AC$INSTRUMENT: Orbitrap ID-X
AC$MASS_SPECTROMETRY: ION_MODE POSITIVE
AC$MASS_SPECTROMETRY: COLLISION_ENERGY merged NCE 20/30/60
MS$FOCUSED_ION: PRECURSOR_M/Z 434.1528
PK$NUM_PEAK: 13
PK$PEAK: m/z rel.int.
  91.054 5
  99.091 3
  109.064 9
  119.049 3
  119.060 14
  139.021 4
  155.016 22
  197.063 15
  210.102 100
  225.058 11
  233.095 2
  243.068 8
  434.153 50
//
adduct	[M+H]+
formula	C24H23N3O3S
precursor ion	C24H24N3O3S+
smiles	Cc1ccc(S(=O)(=O)CCCC(=O)Nc2ccccc2-c2nc3ccccc3[nH]2)cc1
